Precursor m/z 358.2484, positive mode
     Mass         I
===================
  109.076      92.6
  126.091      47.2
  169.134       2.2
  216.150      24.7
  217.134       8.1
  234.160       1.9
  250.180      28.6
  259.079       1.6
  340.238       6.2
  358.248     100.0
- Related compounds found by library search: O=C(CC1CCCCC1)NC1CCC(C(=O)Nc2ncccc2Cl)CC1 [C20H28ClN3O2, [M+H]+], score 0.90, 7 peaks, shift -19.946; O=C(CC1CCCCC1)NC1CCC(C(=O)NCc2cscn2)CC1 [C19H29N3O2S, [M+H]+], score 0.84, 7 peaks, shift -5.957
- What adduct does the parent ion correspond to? [M+H]+
- Computed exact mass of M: 357.2416
- Which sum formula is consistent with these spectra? C21H31N3O2
- Write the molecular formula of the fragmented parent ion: C21H32N3O2+
- Give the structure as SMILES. O=C(CC1CCCCC1)NC1CCC(C(=O)NCc2ccccn2)CC1
- Instrument: Orbitrap ID-X
- CE: NCE 20%
